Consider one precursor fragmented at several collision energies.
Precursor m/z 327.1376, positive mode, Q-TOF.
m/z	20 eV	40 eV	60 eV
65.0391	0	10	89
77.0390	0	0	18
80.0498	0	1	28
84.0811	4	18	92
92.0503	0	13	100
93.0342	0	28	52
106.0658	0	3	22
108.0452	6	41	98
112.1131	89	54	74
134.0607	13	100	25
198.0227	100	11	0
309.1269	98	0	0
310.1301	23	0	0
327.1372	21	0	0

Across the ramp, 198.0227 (C8H8NO3S+) is the base peak at the low end and 92.0503 (C6H6N+) at the high end.
adduct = [M+H]+
fragments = 309.1269 C15H21N2O3S+, 198.0227 C8H8NO3S+, 134.0607 C8H8NO+, 112.1131 C7H14N+, 106.0658 C7H8N+, 93.0342 C6H5O+, 92.0503 C6H6N+, 84.0811 C5H10N+
formula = C15H22N2O4S
smiles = CC(=O)Nc1ccc(S(=O)(=O)N2CCCCC2C(C)O)cc1
